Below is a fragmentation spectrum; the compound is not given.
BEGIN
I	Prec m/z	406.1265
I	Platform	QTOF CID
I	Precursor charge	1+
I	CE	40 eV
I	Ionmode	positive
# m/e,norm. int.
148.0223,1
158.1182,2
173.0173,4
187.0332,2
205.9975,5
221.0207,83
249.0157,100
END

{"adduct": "[M+H]+", "formula": "C19H23N3O3S2", "smiles": "C1CC(C(=O)OCC)CCN1C(=O)CSc1ncnc2sc3c(c12)CCC3"}
